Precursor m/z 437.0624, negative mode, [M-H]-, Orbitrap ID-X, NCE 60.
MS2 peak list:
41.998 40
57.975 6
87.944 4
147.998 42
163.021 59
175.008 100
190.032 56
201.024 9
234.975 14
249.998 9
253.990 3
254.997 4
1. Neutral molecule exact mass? 438.0708
2. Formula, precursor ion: C22H17N2O4S2-
3. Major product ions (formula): 234.975 C10H5NO2S2-, 190.032 C10H8NOS-, 163.021 C9H7OS-, 41.998 CNO-
4. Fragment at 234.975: C10H5NO2S2-
5. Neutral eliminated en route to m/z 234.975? C12H12NO2
6. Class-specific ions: 41.998 = cyanate
7. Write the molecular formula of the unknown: C22H18N2O4S2
8. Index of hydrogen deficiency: 15
9. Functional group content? imide, methoxy, thioether, benzene ring, thiazole
10. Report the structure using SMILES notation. COc1ccc(C2c3sc(=O)[nH]c3SC3C(=O)N(c4ccc(C)cc4)C(=O)C32)cc1
